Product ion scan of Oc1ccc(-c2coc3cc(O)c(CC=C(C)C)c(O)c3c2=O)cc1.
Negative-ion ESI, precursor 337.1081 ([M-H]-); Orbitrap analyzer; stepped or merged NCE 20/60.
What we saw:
"Ion m/z","RA (%)"
"337.108","100"
"293.045","14"
"282.052","7"
"281.045","12"
"254.057","5"
"253.050","8"
